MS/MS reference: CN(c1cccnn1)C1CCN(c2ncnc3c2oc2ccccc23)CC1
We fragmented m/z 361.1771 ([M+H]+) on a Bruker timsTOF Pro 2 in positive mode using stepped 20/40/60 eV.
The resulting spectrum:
mz	I	Annotation
361.1775	66	C20H21N6O+
252.1137	48	C15H14N3O+
250.0988	5	C15H12N3O+
224.0827	19	C13H10N3O+
198.0670	100	C11H8N3O+
171.0567	3	C10H7N2O+
169.0403	20	C10H5N2O+
110.0716	4	C5H8N3+
CCS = 179.0
